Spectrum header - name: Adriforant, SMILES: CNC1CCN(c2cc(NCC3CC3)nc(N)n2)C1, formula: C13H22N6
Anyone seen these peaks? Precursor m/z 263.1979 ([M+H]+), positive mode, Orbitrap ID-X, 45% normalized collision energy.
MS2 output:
55.054|99 C4H7+
178.109|100 C8H12N5+
190.109|47 C9H12N5+
192.125|33 C9H14N5+
204.125|51 C10H14N5+
209.151|63 C9H17N6+
232.156|83 C12H18N5+
263.198|67 C13H23N6+
